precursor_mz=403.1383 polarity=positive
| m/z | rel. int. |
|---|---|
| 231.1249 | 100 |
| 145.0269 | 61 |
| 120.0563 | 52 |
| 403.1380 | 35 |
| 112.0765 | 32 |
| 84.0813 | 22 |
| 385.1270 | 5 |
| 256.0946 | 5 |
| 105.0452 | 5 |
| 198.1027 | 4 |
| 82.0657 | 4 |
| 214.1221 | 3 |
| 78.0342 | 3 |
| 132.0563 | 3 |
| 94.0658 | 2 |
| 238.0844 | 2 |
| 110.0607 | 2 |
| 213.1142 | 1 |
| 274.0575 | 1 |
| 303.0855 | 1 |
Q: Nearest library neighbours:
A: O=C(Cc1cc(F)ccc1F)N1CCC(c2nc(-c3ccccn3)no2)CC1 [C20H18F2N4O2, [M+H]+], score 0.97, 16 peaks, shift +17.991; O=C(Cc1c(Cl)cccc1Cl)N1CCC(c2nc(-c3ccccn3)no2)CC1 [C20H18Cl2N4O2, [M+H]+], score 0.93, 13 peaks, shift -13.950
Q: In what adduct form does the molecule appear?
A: [M+H]+
Q: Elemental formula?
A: C20H17F3N4O2
Q: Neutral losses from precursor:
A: H2O (water) to 385.1270
Q: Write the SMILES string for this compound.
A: O=C(Cc1cc(F)c(F)cc1F)N1CCC(c2nc(-c3ccccn3)no2)CC1
Q: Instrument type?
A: Bruker timsTOF Pro 2
Q: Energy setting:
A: 40 eV
Q: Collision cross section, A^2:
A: 174.9
